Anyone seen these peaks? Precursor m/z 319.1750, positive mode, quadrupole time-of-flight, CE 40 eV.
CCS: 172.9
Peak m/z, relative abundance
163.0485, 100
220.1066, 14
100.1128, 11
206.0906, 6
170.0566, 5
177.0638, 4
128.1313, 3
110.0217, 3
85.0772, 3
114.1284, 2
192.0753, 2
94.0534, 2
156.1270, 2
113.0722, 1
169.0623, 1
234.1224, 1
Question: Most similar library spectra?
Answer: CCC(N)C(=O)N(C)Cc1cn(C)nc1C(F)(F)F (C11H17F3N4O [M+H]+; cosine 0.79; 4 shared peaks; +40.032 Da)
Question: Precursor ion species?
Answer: [M+H]+
Question: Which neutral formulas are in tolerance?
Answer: C14H21F3N4O (+3.1 ppm), C9H22N10OS (-6.8 ppm), C11H25F3N4OS (-7.5 ppm); 26 CHNOPSFCl formulas within 10 ppm
Question: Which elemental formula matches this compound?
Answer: C14H21F3N4O
Question: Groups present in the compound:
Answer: lactam, tertiary amine, piperazine, pyrazole, trifluoromethyl
Question: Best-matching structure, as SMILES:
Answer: CC(C)CN1CCN(Cc2ccn(CC(F)(F)F)n2)CC1=O
